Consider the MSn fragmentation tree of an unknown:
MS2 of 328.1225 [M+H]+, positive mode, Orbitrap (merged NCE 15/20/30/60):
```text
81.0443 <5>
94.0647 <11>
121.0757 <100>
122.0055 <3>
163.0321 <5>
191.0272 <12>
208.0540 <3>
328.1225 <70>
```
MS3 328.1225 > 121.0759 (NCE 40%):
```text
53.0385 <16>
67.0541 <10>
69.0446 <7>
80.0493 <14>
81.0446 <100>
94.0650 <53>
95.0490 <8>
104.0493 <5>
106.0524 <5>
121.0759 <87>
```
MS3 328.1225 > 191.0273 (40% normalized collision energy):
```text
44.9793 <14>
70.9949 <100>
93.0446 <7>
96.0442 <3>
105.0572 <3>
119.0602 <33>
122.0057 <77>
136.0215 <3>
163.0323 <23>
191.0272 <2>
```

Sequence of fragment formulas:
C16H18N5OS+ -(C9H9N3OS)-> C7H9N2+
C16H18N5OS+ -(C7H11N3)-> C9H7N2OS+
{"formula": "C16H17N5OS", "smiles": "Cc1nc(-n2cccc2)sc1C(=O)NC1CCn2nccc2C1"}
